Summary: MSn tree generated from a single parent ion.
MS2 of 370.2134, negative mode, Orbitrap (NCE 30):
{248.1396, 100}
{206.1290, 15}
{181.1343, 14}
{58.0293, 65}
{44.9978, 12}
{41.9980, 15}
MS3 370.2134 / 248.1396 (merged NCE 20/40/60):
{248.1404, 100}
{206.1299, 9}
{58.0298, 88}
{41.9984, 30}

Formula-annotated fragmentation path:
C21H28N3O3-, minus C8H10O gives C13H18N3O2-
Q: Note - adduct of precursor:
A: [M-H]-
Q: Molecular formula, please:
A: C21H29N3O3
Q: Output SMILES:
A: CC(=O)NCC12CC(C(=O)NCCc3ccccc3)(C1)C1(CCNCC1)O2
